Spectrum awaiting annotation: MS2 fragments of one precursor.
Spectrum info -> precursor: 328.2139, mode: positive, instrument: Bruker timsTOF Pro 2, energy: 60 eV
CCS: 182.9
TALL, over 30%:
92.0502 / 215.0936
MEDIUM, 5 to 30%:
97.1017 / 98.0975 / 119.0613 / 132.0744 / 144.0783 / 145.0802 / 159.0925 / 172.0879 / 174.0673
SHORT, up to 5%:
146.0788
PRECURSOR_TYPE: [M+H]+
Fragment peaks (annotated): 215.0936 C11H11N4O+; 174.0673 C9H8N3O+; 98.0975 C6H12N+; 97.1017 C7H13+; 92.0502 C6H6N+
Which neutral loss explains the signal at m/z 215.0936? C7H15N
Formula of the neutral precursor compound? C18H25N5O
Unsaturation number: 9
Which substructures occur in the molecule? urea; pyridine; pyrrolidine; pyrazole
Known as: 2,2,4-trimethyl-N-[3-methyl-1-(4-methylpyridin-2-yl)-1H-pyrazol-5-yl]pyrrolidine-1-carboxamide
Propose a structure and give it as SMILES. Cc1ccnc(-n2nc(C)cc2NC(=O)N2CC(C)CC2(C)C)c1
